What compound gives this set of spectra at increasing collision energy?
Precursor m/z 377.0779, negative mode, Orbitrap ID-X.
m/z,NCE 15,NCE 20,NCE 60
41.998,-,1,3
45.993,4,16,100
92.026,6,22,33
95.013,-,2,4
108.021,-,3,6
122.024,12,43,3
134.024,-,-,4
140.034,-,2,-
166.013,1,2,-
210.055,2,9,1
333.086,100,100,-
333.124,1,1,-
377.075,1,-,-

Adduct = [M-H]-
Fragments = 122.024 C6H4NO2-; 92.026 C6H4O-; 45.993 NO2-
Formula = C20H14N2O6
Smiles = O=C(Nc1ccc(Oc2ccccc2)cc1)c1cccc([N+](=O)[O-])c1C(=O)O
